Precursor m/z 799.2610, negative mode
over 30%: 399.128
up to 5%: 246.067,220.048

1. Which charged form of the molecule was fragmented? [2M-H]-
2. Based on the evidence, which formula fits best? C20H18F2N4O3
3. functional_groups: amide; benzene ring; pyrazole; aryl fluoride
4. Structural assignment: Cc1ccc(C(=O)NCCNC(=O)c2nn(-c3ccc(F)cc3)cc2O)cc1F
5. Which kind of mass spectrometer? Bruker timsTOF Pro 2
6. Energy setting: 20/40/60 eV combined
7. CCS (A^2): 269.0
